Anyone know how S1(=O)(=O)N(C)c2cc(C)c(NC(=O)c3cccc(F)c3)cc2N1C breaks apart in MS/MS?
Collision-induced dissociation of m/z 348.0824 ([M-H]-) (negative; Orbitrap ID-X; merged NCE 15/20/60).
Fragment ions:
{41.9983, 0.034}
{75.0238, 0.035}
{95.0302, 0.188}
{172.0519, 0.119}
{186.0675, 0.051}
{250.0792, 0.037}
{268.0897, 0.241}
{284.1199, 1.000}
{348.0817, 0.045}
